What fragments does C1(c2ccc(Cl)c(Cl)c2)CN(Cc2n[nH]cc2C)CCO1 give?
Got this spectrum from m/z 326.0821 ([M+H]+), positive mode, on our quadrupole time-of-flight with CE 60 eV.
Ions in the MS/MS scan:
Peak m/z	Abund
68.0498	6
95.0609	100
102.0465	3
117.0575	3
137.0150	3
153.0340	6
158.9767	6
164.0265	15
